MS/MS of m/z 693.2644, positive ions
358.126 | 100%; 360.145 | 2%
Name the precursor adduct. [2M+Na]+
Which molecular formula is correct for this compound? C17H21NO6
Fragment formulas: 358.126 C17H21NNaO6+
MS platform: Bruker timsTOF Pro 2
CE: 40 eV
CCS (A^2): 261.1
